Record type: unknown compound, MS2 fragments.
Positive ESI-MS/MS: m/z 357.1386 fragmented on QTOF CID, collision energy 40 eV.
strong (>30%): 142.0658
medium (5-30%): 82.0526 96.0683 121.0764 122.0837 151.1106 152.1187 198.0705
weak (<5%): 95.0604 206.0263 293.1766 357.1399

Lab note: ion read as [M+H]+, so M = 357.1386 - 1.0073 = 356.1313 Da.
Formula: C18H20N4O2S, +1.8 ppm, RDBE 11 (one of 84 candidates at 10 ppm).
Identify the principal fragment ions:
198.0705 C8H12N3OS+, loss of C10H9NO
152.1187 C8H14N3+, loss of C10H7NO2S
142.0658 C10H8N+, loss of C8H13N3O2S
122.0837 C7H10N2+, loss of C11H11N2O2S
121.0764 C7H9N2+, loss of C11H12N2O2S
96.0683 C5H8N2+, loss of C13H13N2O2S
82.0526 C4H6N2+, loss of C14H15N2O2S
Verdict: O=S(=O)(Cc1cccc2cccnc12)NCC1CCc2nccn2C1 (formula C18H20N4O2S).
